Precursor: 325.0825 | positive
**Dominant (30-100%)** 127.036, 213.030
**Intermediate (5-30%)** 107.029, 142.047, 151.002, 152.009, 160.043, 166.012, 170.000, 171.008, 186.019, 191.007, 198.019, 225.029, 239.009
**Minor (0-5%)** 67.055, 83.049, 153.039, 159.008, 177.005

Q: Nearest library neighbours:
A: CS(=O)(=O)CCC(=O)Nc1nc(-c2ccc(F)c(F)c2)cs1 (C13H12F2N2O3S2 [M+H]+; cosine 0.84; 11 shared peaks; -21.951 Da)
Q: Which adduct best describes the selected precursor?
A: [M+H]+
Q: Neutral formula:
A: C15H14F2N2O2S
Q: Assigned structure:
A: CC1CC(C(=O)Nc2nc(-c3cc(F)ccc3F)cs2)CO1
Q: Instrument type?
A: Bruker timsTOF Pro 2
Q: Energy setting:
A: 60 eV
Q: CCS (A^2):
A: 169.9
